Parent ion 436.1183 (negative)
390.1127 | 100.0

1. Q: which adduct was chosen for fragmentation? [M+HCOO]-
2. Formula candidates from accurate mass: C18H21N3O5S (-0.2 ppm), C21H18ClN5O (+0.3 ppm), C11H21N9O3S2 (-2.0 ppm), C14H24ClF2NO7 (-2.1 ppm), C17H24F2NO3PS (+4.7 ppm); 70 CHNOPSFCl formulas within 5 ppm
3. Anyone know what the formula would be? C18H21N3O5S
4. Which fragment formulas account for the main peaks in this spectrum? 390.1127 C18H20N3O5S-
5. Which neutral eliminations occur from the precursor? CH2O2 (formic acid from the adduct) to 390.1127
6. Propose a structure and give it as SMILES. Cn1cc(S(=O)(=O)N2CCCCC2)cc1C(=O)Nc1ccc2c(c1)OCO2
7. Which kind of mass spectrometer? Orbitrap ID-X
8. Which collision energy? NCE 20
